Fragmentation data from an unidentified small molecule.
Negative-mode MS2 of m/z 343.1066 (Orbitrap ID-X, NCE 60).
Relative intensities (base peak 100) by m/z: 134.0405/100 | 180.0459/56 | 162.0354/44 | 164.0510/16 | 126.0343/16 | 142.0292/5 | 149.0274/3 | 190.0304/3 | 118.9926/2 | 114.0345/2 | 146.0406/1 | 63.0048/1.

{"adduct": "[M-H]-", "formula": "C16H16F4N2O2", "smiles": "O=C1Nc2ccc(F)cc2C1CC(=O)N1CCCC(C(F)(F)F)C1"}
